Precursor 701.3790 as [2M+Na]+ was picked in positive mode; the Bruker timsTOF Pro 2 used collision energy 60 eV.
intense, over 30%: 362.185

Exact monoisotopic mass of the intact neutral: 339.1947. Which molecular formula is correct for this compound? C20H25N3O2. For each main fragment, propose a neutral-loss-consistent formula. 362.185 C20H25N3NaO2+.
